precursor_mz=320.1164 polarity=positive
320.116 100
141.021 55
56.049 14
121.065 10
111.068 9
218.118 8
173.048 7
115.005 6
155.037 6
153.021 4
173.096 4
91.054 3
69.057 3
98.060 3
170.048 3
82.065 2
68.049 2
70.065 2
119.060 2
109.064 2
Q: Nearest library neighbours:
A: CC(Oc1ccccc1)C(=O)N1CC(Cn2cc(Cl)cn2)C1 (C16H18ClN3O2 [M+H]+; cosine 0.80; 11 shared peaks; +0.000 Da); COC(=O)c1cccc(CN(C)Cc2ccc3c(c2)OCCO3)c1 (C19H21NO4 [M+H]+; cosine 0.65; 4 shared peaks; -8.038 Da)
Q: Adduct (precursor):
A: [M+H]+
Q: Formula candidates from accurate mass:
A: C7H20ClFN7O2P (+0.8 ppm), C16H18ClN3O2 (+1.2 ppm), C15H18N3O3P (+1.7 ppm), C14H17N5O2S (-3.7 ppm), C14H23ClNO3P (-4.0 ppm); 25 CHNOPSFCl formulas within 5 ppm
Q: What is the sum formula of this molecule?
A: C16H18ClN3O2
Q: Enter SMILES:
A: Cc1cccc(OCC(=O)N2CC(Cn3cc(Cl)cn3)C2)c1
Q: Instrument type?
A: Orbitrap ID-X
Q: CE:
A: NCE 20/45/60 merged
